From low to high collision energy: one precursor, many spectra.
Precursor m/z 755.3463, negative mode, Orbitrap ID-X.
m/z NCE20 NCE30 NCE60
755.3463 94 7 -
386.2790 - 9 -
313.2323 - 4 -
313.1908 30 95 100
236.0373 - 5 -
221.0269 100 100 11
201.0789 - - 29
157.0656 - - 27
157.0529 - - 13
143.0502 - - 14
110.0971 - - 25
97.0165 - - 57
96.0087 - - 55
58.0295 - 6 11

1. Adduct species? [M-H]-
2. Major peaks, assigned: 221.0269 C11H9O3S-; 157.0656 C11H9O-; 143.0502 C10H7O-; 110.0971 C7H12N-; 58.0295 C2H4NO-
3. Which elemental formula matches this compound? C42H52N4O7S
4. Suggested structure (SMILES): COc1ccc2cc(S(=O)(=O)NC(CC(=O)NC(Cc3ccc(CN4C(C)CCCC4C)cc3)C(=O)N(C)C(C)C)c3ccc4c(c3)OCO4)ccc2c1
